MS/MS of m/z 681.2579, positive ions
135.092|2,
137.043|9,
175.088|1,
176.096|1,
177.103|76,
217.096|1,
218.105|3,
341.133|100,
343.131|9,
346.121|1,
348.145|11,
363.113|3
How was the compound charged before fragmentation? [2M+H]+
Exact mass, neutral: 340.1245
Formula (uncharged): C19H20N2O2S
Resolved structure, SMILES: CC(=O)N1CCc2cc(NC(=O)CSc3ccc(C)cc3)ccc21
MS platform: Bruker timsTOF Pro 2
Collision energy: stepped 20/40/60 eV
Collision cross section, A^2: 258.9
